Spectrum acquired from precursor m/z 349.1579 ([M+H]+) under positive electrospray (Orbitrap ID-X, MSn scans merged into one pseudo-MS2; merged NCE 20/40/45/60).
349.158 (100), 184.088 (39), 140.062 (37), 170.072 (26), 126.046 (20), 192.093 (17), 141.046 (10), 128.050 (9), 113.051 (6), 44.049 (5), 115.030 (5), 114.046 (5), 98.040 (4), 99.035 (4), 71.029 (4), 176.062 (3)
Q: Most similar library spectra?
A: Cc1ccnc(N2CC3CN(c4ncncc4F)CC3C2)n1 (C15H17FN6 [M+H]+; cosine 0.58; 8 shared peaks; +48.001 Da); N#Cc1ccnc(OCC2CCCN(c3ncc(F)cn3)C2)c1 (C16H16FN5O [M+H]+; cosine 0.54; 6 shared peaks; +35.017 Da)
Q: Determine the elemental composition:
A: C16H18F2N6O
Q: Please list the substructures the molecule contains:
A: pyrrolidine; pyrimidine; aryl fluoride
Q: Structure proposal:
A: CCc1nc(N2CC3CN(c4ncc(F)cn4)CC3C2)[nH]c(=O)c1F
